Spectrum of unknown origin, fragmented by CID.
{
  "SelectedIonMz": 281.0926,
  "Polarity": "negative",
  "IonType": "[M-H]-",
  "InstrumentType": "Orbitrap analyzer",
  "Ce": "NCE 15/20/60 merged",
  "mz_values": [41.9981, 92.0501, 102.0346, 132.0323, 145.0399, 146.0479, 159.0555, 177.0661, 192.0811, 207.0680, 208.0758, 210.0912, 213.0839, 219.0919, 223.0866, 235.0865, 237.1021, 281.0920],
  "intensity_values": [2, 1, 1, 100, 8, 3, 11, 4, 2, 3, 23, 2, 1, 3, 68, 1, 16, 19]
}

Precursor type [M-H]-; M(neutral) = 281.0926 + 1.0073 = 282.0999 Da.
16 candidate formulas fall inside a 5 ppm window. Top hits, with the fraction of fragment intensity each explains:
C10H15N6O2P +1.7 ppm, 91%
C16H14N2O3 -2.0 ppm, 100%
C7H16FN6O3P -2.4 ppm, 99%
C8H16ClFN6O2 -3.0 ppm, 94%
Going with C16H14N2O3 here - most fragments fit it, -2.0 ppm off, RDBE 11.
Fragment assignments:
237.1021 C15H13N2O-, loss of carbon dioxide (CO2)
223.0866 C14H11N2O-, loss of C2H2O2
208.0758 C14H10NO-, loss of C2H3NO2
159.0555 C9H7N2O-, loss of C7H6O2
132.0323 C7H4N2O-, loss of C9H9O2
The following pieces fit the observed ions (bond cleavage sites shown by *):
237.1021 *COc1nn(Cc2ccccc2)c2ccccc12
223.0866 *Oc1nn(Cc2ccccc2)c2ccccc12
159.0555 *COc1nn(C*)c2ccccc12
132.0323 *Oc1nn(*)c2ccccc12
The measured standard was bendazac (C16H14N2O3), SMILES O=C(O)COc1nn(Cc2ccccc2)c2ccccc12.
